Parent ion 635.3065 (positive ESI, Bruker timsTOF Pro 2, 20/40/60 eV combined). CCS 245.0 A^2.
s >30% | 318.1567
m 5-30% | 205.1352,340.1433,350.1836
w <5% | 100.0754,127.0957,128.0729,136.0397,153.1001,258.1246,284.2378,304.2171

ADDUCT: [2M+H]+
FORMULA: C15H19N5O3
FRAGMENTS: 136.0397 C7H6NO2+
GROUPS: amide; methoxy; pyridine; pyrrolidine
NAME: 4-[(3S,4S)-3-methoxy-4-(1-methyl-1H-1,2,3-triazol-4-yl)pyrrolidine-1-carbonyl]-6-methylpyridin-2-ol
SMILES: c1(C(=O)N2CC(OC)C(c3cn(C)nn3)C2)cc(C)nc(O)c1
